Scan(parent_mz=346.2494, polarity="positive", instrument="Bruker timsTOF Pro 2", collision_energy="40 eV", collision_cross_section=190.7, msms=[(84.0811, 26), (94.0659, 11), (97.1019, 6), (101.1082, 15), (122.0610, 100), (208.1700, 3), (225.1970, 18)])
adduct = [M+H]+
formula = C20H31N3O2
smiles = Cc1ccc(O)c(CN2CCC(NC(=O)CC3CCCCC3)CC2)n1
name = 2-cyclohexyl-N-{1-[(3-hydroxy-6-methylpyridin-2-yl)methyl]piperidin-4-yl}acetamide
